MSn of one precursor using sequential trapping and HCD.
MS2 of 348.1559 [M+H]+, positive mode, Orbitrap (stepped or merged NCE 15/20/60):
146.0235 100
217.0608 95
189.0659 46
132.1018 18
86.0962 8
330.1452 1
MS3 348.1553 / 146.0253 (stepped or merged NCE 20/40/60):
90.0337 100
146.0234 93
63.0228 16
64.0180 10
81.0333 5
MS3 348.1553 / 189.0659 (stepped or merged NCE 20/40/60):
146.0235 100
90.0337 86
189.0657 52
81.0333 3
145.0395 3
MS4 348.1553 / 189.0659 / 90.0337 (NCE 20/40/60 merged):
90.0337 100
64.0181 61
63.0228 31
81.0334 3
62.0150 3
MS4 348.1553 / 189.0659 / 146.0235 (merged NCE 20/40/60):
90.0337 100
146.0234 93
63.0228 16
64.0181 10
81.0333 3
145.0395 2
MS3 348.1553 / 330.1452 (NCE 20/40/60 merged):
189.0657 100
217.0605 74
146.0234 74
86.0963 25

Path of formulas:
C17H22N3O5+, minus C7H13NO3 gives C10H9N2O2+, minus C2H5N gives C8H4NO2+
C17H22N3O5+, minus H2O gives C17H20N3O4+
1. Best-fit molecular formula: C17H21N3O5
2. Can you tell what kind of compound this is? Organic acids and derivatives > Carboxylic acids and derivatives
3. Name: EiM07-17663
4. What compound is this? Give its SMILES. CCC(C)C(NC(=O)C(C)n1c(=O)[nH]c2ccccc2c1=O)C(=O)O
